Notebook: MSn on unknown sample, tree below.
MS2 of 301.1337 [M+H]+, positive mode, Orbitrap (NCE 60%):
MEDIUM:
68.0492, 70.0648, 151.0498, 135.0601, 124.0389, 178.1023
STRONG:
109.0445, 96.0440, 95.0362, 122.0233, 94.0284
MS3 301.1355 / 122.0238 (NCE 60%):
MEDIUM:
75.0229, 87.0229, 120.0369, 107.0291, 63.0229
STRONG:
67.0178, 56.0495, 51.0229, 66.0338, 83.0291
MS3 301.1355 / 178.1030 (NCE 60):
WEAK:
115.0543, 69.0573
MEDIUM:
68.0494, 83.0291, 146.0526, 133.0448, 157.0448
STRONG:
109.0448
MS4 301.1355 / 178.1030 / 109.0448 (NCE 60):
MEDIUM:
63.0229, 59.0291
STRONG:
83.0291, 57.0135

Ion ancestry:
C17H18FN2O2+, minus C11H14FN gives C6H4NO2+
C17H18FN2O2+, minus C6H5NO2 gives C11H13FN+, minus C4H7N gives C7H6F+
Q: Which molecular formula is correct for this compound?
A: C17H17FN2O2
Q: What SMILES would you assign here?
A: O=C(c1cc[nH]c(=O)c1)N1CCC(Cc2ccc(F)cc2)C1
